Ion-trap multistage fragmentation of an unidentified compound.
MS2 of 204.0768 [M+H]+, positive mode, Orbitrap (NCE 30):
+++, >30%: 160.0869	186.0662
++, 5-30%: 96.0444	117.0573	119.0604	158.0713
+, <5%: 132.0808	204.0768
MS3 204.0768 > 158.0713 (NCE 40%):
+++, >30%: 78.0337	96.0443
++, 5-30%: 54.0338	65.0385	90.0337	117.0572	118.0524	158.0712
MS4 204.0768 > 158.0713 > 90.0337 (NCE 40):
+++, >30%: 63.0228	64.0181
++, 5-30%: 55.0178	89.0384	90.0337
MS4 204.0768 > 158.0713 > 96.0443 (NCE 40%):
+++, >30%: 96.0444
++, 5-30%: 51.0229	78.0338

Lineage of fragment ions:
C10H10N3O2+ -(CH2O2)-> C9H8N3+
Q: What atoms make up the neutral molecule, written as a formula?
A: C10H9N3O2
Q: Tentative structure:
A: Cc1cc(C(=O)O)nn1-c1ccccn1
